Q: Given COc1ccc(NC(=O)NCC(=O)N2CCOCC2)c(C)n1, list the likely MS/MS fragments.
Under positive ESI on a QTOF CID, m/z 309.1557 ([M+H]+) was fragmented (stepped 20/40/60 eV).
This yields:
abundant, over 30%: 165.067
less abundant, 5 to 30%: 105.046; 122.048; 133.041; 145.098; 150.043
low abundance, up to 5%: 121.041
